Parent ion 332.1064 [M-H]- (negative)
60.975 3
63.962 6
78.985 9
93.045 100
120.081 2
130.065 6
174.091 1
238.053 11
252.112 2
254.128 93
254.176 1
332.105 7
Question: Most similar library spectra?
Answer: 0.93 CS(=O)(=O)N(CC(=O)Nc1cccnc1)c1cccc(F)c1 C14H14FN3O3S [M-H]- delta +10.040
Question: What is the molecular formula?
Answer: C16H19N3O3S
Question: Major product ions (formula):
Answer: 254.128 C15H16N3O-; 93.045 C5H5N2-; 78.985 CH3O2S-
Question: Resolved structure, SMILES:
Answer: Cc1ccc(C)c(N(CC(=O)Nc2cccnc2)S(C)(=O)=O)c1
Question: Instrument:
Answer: Orbitrap ID-X
Question: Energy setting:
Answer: stepped or merged NCE 15/20/60
